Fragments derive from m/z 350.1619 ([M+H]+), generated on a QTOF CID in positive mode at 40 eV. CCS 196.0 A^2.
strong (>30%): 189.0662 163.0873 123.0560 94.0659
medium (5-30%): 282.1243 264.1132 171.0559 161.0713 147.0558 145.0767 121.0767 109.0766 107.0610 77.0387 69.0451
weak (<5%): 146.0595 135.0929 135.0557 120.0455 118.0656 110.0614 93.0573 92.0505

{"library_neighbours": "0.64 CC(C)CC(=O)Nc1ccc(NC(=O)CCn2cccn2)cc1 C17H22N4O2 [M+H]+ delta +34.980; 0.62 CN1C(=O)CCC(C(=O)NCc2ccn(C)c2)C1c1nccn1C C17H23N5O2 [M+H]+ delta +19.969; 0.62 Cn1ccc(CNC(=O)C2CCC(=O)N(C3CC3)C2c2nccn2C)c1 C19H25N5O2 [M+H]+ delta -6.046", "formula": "C19H19N5O2", "diagnostic_ions": "77.0387 = phenyl", "groups": "amide; urea; benzene ring; pyrazole", "smiles": "O=C(CCn1cccn1)Nc1ccc(NC(=O)Nc2ccccc2)cc1"}
